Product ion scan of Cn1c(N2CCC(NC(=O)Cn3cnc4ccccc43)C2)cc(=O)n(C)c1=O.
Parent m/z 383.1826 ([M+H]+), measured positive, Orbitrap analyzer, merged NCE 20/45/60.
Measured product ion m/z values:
tall (>30%)	82.029 [C4H4NO+],119.060 [C7H7N2+],131.060 [C8H7N2+],159.055 [C9H7N2O+],176.082 [C9H10N3O+],208.108 [C10H14N3O2+],245.140 [C13H17N4O+],383.182 [C19H23N6O3+]
medium (5-30%)	70.065 [C4H8N+],71.060,87.092 [C4H11N2+],94.065 [C6H8N+],121.076,132.068 [C8H8N2+],151.087,228.113 [C13H14N3O+]
